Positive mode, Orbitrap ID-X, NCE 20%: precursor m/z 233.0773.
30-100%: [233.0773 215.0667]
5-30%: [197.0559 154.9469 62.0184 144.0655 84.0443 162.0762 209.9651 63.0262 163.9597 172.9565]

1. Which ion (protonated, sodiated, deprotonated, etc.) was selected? [M+H]+
2. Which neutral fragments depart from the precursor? H2O (water) to 215.0667; H4O2 (two waters) to 197.0559
3. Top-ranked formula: C8H12N2O6
4. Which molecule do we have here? kifunensine
5. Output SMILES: O=C1NC2C(O)C(O)C(O)C(CO)N2C1=O
